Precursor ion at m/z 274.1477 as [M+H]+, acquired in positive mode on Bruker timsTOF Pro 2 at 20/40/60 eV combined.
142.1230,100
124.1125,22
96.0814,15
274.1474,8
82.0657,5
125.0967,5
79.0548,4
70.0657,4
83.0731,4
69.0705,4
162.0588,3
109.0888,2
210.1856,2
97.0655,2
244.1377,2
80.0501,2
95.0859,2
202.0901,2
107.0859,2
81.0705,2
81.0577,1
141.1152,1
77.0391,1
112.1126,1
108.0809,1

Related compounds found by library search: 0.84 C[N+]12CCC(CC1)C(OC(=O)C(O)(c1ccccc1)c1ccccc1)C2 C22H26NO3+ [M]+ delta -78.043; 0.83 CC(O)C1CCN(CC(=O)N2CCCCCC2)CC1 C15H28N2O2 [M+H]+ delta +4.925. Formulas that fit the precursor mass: C11H17F2N5O (+1.1 ppm), C13H21ClFN3 (-1.4 ppm), C13H23NO3S (+2.0 ppm), C9H22F2N3O2P (-4.9 ppm), C11H20FN5S (-7.0 ppm); 9 CHNOPSFCl formulas within 10 ppm. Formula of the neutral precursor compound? C13H23NO3S. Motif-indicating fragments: 70.0657 = pyrrolinium (proline/pyrrolidine immonium). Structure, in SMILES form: C1CCOC1C1CCCN1S(=O)(=O)CC1CCC1.
